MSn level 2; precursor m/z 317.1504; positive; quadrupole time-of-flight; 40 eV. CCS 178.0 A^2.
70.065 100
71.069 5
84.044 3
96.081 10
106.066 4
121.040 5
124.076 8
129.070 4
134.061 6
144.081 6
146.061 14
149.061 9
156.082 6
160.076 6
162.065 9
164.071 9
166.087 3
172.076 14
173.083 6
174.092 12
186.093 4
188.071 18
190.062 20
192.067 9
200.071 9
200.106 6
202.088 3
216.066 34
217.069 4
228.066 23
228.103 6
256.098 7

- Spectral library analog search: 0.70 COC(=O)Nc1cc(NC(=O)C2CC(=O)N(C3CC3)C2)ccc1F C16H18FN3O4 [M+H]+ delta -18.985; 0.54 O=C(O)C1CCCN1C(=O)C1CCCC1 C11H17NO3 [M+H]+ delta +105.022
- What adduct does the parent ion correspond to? [M+H]+
- Composition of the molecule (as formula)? C17H20N2O4
- Exercise: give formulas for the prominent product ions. 228.066 C13H10NO3+; 216.066 C12H10NO3+; 190.062 C11H10O3+; 188.071 C11H10NO2+; 174.092 C11H12NO+; 172.076 C11H10NO+; 146.061 C9H8NO+; 70.065 C4H8N+
- Characteristic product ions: 70.065 = pyrrolinium (proline/pyrrolidine immonium)
- Hydrogen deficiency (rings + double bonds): 9
- Moieties: ester, amide, lactam, methoxy, benzene ring
- SMILES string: COC(=O)c1ccc(C)c(NC(=O)C2CC(=O)N(C3CC3)C2)c1
